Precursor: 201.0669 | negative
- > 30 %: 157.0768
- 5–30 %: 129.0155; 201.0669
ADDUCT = [M-H]-
FORMULA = C11H10N2O2
FRAGMENTS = 157.0768 C10H9N2-
NEUTRAL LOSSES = CO2 (carbon dioxide) to 157.0768
SMILES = O=C(O)c1ccc2nc(C3CC3)cn2c1
NAME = 2-cyclopropylimidazo[1,2-a]pyridine-6-carboxylic acid
INSTRUMENT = Orbitrap ID-X
COLLISION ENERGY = NCE 20
